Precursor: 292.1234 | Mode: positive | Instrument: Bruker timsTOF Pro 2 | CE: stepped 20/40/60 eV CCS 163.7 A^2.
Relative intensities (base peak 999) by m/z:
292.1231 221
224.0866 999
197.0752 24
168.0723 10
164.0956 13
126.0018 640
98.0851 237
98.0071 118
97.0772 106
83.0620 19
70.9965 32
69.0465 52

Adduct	[M+H]+
Neutral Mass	291.1154
Formula	C13H17N5OS
Smiles	Cc1ncsc1C(=O)N1CCN(C)C(c2ncc[nH]2)C1
Name	2-(1H-imidazol-2-yl)-1-methyl-4-(4-methyl-1,3-thiazole-5-carbonyl)piperazine
